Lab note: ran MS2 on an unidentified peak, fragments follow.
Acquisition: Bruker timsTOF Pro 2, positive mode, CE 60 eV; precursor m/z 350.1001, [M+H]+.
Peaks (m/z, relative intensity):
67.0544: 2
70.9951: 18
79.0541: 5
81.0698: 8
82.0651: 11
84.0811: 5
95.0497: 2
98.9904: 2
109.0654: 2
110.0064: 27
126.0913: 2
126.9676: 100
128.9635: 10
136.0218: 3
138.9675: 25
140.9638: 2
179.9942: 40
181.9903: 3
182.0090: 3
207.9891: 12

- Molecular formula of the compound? C16H19N3O2S2
- 2D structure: Cc1nc(-c2cccs2)sc1C(=O)N1CCC(CC(N)=O)CC1
- Identified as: 2-{1-[4-methyl-2-(thiophen-2-yl)-1,3-thiazole-5-carbonyl]piperidin-4-yl}acetamide
